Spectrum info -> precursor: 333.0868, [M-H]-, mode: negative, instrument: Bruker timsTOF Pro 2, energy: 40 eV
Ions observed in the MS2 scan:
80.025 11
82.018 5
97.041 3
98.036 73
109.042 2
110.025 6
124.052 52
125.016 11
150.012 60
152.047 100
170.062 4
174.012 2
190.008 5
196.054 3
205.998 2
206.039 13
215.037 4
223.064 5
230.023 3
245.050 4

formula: C14H15ClN6O2
smiles: c12cc(Cl)ccc1CN(C(=O)C(C)NC(=O)Cn1cnnn1)C2
